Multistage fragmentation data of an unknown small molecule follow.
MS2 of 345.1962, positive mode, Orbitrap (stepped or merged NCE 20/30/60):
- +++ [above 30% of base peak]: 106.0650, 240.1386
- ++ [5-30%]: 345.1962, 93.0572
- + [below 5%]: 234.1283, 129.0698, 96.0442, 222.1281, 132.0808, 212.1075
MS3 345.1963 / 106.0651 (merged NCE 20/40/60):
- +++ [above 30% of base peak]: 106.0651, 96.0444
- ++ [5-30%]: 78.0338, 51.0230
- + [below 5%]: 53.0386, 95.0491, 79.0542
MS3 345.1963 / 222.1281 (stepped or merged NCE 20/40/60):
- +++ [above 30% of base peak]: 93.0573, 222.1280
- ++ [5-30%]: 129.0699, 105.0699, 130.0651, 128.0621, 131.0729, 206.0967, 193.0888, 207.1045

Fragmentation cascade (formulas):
C23H25N2O+, minus C16H17NO gives C7H8N+
C23H25N2O+, minus C7H9NO gives C16H16N+
1. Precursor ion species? [M+H]+
2. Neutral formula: C23H24N2O
3. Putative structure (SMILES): CC(CCc1ccccn1)(CCc1ccccn1)C(=O)c1ccccc1
